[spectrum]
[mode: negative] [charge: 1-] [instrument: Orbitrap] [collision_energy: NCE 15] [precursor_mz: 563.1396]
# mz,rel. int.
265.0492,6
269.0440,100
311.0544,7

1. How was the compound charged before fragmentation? [M-H]-
2. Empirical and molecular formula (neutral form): C26H28O14
3. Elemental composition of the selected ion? C26H27O14-
4. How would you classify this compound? Benzenoids > Anthracenes > Anthraquinones
5. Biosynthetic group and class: Polyketides / Polycyclic aromatic polyketides / Anthraquinones and anthrones
6. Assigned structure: O=C1c2ccccc2C(=O)c2c1cc(OC1OC(COC3OCC(O)C(O)C3O)C(O)C(O)C1O)c(CO)c2O
7. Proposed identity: Lucidin-3-O-primveroside
8. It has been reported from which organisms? Rubia tinctorum, Rubia yunnanensis, Rubia wallichiana, Rubia argyi and others
